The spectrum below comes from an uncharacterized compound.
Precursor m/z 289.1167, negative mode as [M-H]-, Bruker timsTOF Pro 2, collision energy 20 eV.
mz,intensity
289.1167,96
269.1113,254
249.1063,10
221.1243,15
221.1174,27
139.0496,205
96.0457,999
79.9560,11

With [M-H]- as the ion type, we get M = 289.1167 + 1.0073 = 290.1240.
27 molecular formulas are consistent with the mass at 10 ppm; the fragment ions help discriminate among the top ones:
C13H17F3N2O2 -0.8 ppm, 99%
C8H15FN8O3 -3.9 ppm, 98%
C6H14F4N8O +4.5 ppm, 98%
C9H13F3N8 +8.4 ppm, 97%
Fragment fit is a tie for C13H17F3N2O2 and C8H15FN8O3. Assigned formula C13H17F3N2O2 (-0.8 ppm, RDBE 5).
Sub-formulas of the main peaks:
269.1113 C13H15F2N2O2-, loss of hydrogen fluoride (FH)
139.0496 C4H6F3N2-, loss of C9H10O2
96.0457 C5H6NO-, loss of C8H10F3NO
Structure: O=C(NCc1ccco1)NC1CCCC(C(F)(F)F)C1 (C13H17F3N2O2).
